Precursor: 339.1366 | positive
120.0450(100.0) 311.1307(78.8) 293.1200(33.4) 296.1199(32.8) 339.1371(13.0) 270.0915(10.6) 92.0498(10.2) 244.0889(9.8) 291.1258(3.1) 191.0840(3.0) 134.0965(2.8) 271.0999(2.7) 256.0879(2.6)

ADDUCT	[M+H]+
FORMULA	C17H15FN6O
FRAGMENTS	120.0450 C7H6NO+, 92.0498 C6H6N+
SMILES	Cc1ccc(C(=O)Nc2cc(-n3nnnc3C3CC3)ccc2F)cn1
INSTRUMENT	Bruker timsTOF Pro 2
COLLISION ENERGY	20 eV
CCS	178.6
